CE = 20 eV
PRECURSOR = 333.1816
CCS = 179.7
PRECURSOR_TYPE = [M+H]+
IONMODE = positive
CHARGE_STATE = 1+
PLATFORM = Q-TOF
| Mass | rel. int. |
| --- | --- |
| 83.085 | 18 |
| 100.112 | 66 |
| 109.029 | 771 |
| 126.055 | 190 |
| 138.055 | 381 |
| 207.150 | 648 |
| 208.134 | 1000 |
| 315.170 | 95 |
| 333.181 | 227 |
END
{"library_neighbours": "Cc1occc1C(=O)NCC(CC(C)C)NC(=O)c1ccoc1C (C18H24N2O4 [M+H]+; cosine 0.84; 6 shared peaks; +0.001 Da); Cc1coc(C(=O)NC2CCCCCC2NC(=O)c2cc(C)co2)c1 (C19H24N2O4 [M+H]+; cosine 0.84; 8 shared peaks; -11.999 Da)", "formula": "C18H24N2O4", "precursor_ion": "C18H25N2O4+", "fragments": "315.170 C18H23N2O3+, 208.134 C12H18NO2+, 207.150 C12H19N2O+, 138.055 C7H8NO2+, 126.055 C6H8NO2+, 109.029 C6H5O2+, 100.112 C6H14N+", "neutral_losses": "H2O (water) to 315.170", "smiles": "Cc1occc1C(=O)NCC(C)(NC(=O)c1ccoc1C)C(C)C"}
